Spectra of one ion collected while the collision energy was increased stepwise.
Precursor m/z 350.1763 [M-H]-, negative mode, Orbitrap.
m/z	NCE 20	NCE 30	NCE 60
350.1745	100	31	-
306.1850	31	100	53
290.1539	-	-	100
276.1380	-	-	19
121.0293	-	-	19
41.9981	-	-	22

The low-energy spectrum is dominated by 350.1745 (C22H24NO3-), the high-energy spectrum by 290.1539 (C20H20NO-).
1. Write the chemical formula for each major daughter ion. 306.1850 C21H24NO-, 290.1539 C20H20NO-, 276.1380 C19H18NO-, 121.0293 C7H5O2-, 41.9981 CNO-
2. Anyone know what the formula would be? C22H25NO3
3. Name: Tamibarotene
4. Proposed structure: CC1(C)CCC(C)(C)c2cc(NC(=O)c3ccc(C(=O)O)cc3)ccc21
